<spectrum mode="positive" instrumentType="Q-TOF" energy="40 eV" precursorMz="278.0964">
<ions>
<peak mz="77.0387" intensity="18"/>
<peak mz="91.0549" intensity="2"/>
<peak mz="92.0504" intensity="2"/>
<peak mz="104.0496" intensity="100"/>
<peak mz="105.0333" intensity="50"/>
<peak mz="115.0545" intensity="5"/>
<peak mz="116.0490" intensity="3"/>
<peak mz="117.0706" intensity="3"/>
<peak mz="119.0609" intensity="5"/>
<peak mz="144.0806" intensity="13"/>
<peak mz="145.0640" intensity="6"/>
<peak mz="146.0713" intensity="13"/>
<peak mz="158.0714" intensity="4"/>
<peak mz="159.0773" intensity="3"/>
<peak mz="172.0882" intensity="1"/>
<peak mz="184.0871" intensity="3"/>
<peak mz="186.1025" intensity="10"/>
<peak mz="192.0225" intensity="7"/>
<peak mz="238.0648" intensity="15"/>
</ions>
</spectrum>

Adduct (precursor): [M+H]+. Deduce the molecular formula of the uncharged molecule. C13H15N3O2S. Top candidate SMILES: C=CCn1c(-c2ccccc2)nnc1S(=O)(=O)CC.
